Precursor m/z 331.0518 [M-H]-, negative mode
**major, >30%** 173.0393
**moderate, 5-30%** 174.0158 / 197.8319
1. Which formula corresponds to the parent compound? C16H14Cl2N4
2. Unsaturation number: 11
3. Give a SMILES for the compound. Clc1cnc(N2CCCC2c2nc3ccccc3[nH]2)c(Cl)c1
4. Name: 2-[1-(3,5-dichloropyridin-2-yl)pyrrolidin-2-yl]-1H-1,3-benzodiazole
5. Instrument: Bruker timsTOF Pro 2
6. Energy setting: 40 eV
7. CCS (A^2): 197.4
